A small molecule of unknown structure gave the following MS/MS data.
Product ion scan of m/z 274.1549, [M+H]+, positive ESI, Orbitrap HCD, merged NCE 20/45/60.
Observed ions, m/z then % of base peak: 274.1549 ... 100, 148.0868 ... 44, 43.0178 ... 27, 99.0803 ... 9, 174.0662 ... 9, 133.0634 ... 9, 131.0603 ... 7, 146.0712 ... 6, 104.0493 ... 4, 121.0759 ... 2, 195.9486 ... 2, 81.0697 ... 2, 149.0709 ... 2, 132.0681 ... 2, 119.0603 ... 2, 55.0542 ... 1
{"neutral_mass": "273.1477", "precursor_ion": "C15H20N3O2+", "fragments": "174.0662 C9H8N3O+; 148.0868 C8H10N3+; 146.0712 C8H8N3+; 133.0634 C7H7N3+; 131.0603 C8H7N2+; 104.0493 C7H6N+; 99.0803 C6H11O+; 43.0178 C2H3O+", "formula": "C15H19N3O2", "rdbe": "8", "groups": "amide, benzene ring, pyrazole", "smiles": "Cc1cc(NC(=O)C2OC(C)CC2C)cc2[nH]ncc12"}
